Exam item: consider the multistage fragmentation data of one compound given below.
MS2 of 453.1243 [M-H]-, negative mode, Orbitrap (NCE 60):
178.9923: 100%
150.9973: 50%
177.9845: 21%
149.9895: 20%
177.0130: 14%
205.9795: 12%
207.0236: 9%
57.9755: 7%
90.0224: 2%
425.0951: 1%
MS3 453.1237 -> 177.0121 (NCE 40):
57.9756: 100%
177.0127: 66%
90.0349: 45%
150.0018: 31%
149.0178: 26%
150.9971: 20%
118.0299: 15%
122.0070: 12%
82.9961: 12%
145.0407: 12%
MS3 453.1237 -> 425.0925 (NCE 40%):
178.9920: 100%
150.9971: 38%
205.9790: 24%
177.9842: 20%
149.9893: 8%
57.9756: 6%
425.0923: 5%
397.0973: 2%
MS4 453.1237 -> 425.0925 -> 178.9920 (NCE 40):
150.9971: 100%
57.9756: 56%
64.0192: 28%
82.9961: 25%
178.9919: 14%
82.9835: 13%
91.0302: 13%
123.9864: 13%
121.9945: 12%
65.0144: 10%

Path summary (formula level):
C22H21N4O5S- -(C14H16N2O4)-> C8H5N2OS-
C22H21N4O5S- -(C2H4)-> C20H17N4O5S- -(C13H14N2O3)-> C7H3N2O2S-
Question: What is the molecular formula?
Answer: C22H22N4O5S
Question: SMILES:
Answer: Cn1ccc(C(=O)N2CCCCC2C(=O)Nc2nc3cc4c(cc3s2)OCCO4)cc1=O
